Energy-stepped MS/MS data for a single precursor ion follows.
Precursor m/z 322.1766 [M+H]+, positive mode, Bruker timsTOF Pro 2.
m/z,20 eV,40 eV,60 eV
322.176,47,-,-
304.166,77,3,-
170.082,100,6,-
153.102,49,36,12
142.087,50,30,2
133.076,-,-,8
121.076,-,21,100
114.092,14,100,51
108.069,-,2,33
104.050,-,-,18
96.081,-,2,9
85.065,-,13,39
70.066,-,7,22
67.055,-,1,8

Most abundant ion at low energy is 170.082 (C8H12NO3+); at high energy it is 121.076 (C7H9N2+).
FRAGMENTS	304.166 C16H22N3O3+, 170.082 C8H12NO3+, 153.102 C8H13N2O+, 142.087 C7H12NO2+, 121.076 C7H9N2+, 114.092 C6H12NO+, 108.069 C6H8N2+, 104.050 C7H6N+
FORMULA	C16H23N3O4
NAME	2-(3-hydroxy-2-oxoazepan-1-yl)-N-[4-(2-methoxyethyl)pyridin-2-yl]acetamide
SMILES	COCCc1ccnc(NC(=O)CN2CCCCC(O)C2=O)c1
